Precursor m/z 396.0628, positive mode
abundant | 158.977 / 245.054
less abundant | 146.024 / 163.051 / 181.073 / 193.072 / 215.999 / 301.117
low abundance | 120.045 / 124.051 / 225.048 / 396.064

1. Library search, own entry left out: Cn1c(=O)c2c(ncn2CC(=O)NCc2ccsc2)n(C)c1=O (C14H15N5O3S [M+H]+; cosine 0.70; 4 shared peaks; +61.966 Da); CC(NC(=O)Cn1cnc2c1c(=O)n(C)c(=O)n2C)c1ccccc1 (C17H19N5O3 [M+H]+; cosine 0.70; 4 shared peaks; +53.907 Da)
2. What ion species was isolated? [M+H]+
3. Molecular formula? C16H15Cl2N5O3
4. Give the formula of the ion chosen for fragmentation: C16H16Cl2N5O3+
5. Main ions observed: 215.999 C9H8Cl2NO+, 193.072 C8H9N4O2+, 181.073 C7H9N4O2+, 158.977 C7H5Cl2+
6. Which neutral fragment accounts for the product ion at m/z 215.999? C7H8N4O2
7. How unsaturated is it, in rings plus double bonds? 11
8. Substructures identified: amide; benzene ring; imidazole; pyrimidine; aryl chloride
9. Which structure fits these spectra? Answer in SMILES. Cn1c(=O)c2c(ncn2CC(=O)NCc2ccc(Cl)cc2Cl)n(C)c1=O
10. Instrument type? Bruker timsTOF Pro 2
11. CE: 40 eV
12. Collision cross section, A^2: 188.3
